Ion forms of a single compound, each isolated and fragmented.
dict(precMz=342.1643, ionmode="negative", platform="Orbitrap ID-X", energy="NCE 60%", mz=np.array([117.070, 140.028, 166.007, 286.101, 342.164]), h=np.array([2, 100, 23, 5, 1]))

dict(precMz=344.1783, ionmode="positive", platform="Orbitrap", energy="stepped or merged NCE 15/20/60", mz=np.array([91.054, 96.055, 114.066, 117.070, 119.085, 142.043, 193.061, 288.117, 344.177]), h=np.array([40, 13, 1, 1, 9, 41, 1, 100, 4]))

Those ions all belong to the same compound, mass 343.1716 from 342.1643 as [M-H]-, 343.1710 from 344.1783 as [M+H]+.
- What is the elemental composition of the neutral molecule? C19H25N3OS
- Fragment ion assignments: from the [M+H]+ precursor, 288.117 C15H18N3OS+, 142.043 C5H8N3S+, 119.085 C9H11+, 91.054 C7H7+
- Molecular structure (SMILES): CCC(C(=O)Nc1c2c(nn1C(C)(C)C)CSC2)c1ccccc1
